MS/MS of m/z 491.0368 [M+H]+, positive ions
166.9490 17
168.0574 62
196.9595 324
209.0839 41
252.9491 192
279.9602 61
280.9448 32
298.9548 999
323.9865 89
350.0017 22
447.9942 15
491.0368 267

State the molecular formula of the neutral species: C22H20BrClN2O4. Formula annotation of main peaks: 323.9865 C13H11BrNO4+; 279.9602 C11H7BrNO3+; 252.9491 C10H6BrO3+; 196.9595 C8H6BrO+; 168.0574 C9H11ClN+. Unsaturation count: 13. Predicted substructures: amide; methoxy; aniline nitrogen; benzene ring; piperazine; aryl chloride; aryl bromide. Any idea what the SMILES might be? c1(N2CCN(C(=O)c3cc4cc(Br)cc(OC)c4oc3=O)CC2)ccc(C)c(Cl)c1. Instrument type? Orbitrap ID-X. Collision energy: merged NCE 20/45/60.
